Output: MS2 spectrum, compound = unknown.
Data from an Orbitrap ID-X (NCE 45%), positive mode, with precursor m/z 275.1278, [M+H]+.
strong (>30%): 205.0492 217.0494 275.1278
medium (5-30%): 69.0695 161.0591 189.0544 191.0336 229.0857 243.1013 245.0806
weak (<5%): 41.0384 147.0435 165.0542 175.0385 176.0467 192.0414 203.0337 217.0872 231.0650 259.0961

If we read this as [M+H]+, the neutral should be 275.1278 - 1.0073 = 274.1205 Da.
At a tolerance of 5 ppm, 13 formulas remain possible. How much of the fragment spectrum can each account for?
C16H18O4 +0.1 ppm, 99%
C7H20FN4O4P -0.4 ppm, 93%
C14H20F2OS +0.8 ppm, 96%
C8H20ClFN4O3 -1.0 ppm, 84%
The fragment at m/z 161.0591 argues against C14H20F2OS, since only C16H18O4 gives a fit, namely C10H9O2+.
The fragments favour C16H18O4 (+0.1 ppm; RDBE 8).
Working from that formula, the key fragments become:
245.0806 C14H13O4+, loss of C2H6
243.1013 C15H15O3+, loss of methanol (CH4O)
229.0857 C14H13O3+, loss of C2H6O
217.0494 C12H9O4+, loss of C4H10
205.0492 C11H9O4+, loss of C5H10
191.0336 C10H7O4+, loss of C6H12
69.0695 C5H9+, loss of C11H10O4; prenyl cation
Fragment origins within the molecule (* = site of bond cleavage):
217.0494 *Cc1c(OC)cc2oc(=O)ccc2c1OC
205.0492 *c1c(OC)cc2oc(=O)ccc2c1OC
69.0695 *CC=C(C)C
Anyone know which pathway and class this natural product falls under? Shikimates and Phenylpropanoids / Coumarins
Detected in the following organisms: Toddalia asiatica
Output: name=Toddaculin; formula=C16H18O4; smiles=COc1cc2oc(=O)ccc2c(OC)c1CC=C(C)C
